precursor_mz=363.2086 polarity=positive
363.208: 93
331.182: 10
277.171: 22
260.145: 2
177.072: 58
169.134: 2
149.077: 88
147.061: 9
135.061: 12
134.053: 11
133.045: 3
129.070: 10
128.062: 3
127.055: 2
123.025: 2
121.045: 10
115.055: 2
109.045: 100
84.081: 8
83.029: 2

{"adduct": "[M+H]+", "candidate_formulas": "C20H27FN2O3 (+2.1 ppm), C16H31F4O2P (+4.3 ppm), C18H24F2N6 (-4.8 ppm), C19H35ClO2S (-9.1 ppm); 42 CHNOPSFCl formulas within 10 ppm", "formula": "C20H27FN2O3", "name": "1-[(4-fluorophenyl)methyl]-N-[1-(3-methoxypropanoyl)piperidin-4-yl]cyclopropane-1-carboxamide", "smiles": "COCCC(=O)N1CCC(NC(=O)C2(Cc3ccc(F)cc3)CC2)CC1", "instrument": "Bruker timsTOF Pro 2", "collision_energy": "stepped 20/40/60 eV", "ccs": "185.1"}
